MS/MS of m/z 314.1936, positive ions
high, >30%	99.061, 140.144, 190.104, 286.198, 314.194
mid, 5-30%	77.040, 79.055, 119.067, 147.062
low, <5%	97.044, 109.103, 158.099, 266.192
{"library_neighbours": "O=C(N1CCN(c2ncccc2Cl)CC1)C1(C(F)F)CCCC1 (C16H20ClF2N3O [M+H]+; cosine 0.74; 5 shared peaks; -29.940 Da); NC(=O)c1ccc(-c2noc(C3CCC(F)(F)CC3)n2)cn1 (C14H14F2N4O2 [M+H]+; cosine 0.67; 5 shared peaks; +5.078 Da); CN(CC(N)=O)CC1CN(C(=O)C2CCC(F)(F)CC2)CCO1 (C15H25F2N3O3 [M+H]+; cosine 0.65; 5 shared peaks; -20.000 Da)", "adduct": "[M+H-NH3]+", "neutral_mass": "330.2119", "formula": "C17H28F2N2O2", "fragments": "286.198 C16H26F2NO+, 190.104 C9H14F2NO+, 140.144 C9H18N+, 119.067 C6H9F2+, 99.061 C6H8F+", "neutral_losses": "CO (carbon monoxide) to 286.198", "smiles": "NC(=O)CN(CCC1CCCCC1)C(=O)C1CCCC(F)(F)C1", "instrument": "Bruker timsTOF Pro 2", "collision_energy": "20/40/60 eV combined", "ccs": "182.1"}
